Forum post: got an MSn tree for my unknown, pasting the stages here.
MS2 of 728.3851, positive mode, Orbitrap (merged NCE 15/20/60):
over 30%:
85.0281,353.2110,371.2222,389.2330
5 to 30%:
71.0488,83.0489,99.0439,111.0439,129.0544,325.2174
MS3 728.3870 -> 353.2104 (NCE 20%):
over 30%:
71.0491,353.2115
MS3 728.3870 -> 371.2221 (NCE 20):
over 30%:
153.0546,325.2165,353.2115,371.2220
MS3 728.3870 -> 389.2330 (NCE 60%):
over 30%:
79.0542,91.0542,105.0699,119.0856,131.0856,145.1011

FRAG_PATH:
C36H58NO14+ -(C13H29NO11)-> C23H29O3+
C36H58NO14+ -(C13H27NO10)-> C23H31O4+
C36H58NO14+ -(C13H25NO9)-> C23H33O5+
ADDUCT	[M+NH4]+
FORMULA	C36H54O14
SMILES	COC1C(O)C(OC2CCC3(C=O)C(CCC4C3CCC3(C)C(C5=CC(=O)OC5)CCC43O)C2)OC(C)C1OC1OC(CO)C(O)C(O)C1O
NAME	Boivinide A
